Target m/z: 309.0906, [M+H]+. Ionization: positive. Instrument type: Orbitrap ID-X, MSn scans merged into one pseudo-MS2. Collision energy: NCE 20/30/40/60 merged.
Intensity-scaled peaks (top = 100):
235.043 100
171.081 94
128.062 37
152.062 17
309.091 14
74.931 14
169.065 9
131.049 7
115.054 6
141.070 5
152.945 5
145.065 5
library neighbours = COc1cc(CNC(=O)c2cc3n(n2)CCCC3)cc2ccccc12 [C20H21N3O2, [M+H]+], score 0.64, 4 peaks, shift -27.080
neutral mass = 308.0831
candidate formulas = C14H16N2O4S (+0.8 ppm), C13H14FN4O2P (-1.7 ppm), C8H17N6O3PS (+4.1 ppm), C17H15F3S (-4.3 ppm); 34 CHNOPSFCl formulas within 5 ppm
formula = C14H16N2O4S
fragments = 235.043 C12H11O3S+, 171.081 C12H11O+, 169.065 C12H9O+, 152.062 C12H8+, 128.062 C10H8+
smiles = CN1C(=O)NC2c3ccccc3OC13CCCS(=O)(=O)C23
